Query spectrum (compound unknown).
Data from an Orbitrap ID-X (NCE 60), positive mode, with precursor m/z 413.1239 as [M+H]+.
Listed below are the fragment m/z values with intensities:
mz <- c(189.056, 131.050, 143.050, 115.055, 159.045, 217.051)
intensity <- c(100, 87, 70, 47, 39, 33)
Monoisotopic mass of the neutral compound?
412.1158
Molecular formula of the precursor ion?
C22H21O8+
Which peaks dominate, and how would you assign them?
189.056 C11H9O3+; 159.045 C10H7O2+; 143.050 C10H7O+; 131.050 C9H7O+; 115.055 C9H7+
Assign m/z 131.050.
C9H7O+
Seeing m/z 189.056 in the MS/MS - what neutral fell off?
C11H12O5
Formula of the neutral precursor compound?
C22H20O8
Calc. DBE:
13
State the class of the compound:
Lignans, neolignans and related compounds > Lignan lactones
Which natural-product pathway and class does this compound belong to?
Shikimates and Phenylpropanoids > Lignans > Arylnaphthalene and aryltetralin lignans
Does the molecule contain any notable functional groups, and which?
lactone, ketone, methoxy, benzene ring
Name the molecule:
Podophyllotoxone
Please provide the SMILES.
O(C)c1c(OC)cc(C2c3cc4c(cc3C(=O)C3COC(=O)C32)OCO4)cc1OC
What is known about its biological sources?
Sinopodophyllum hexandrum, Podophyllum peltatum, among others
